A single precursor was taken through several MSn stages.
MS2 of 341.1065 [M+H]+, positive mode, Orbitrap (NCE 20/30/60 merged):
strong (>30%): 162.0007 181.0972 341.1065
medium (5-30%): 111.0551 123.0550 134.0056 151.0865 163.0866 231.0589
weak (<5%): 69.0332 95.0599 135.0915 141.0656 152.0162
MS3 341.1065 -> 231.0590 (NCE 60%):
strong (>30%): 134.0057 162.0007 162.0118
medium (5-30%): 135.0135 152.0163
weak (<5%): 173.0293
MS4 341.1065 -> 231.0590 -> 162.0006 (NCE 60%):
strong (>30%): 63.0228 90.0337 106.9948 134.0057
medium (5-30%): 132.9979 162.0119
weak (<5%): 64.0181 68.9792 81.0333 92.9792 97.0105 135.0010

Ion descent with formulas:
C17H17N4O2S+ -(C5H6N2O)-> C12H11N2OS+ -(C4H7N)-> C8H4NOS+
FORMULA: C17H16N4O2S
SMILES: Cc1ccc(=O)n(CC2CN(C(=O)c3ccc4ncsc4c3)C2)n1
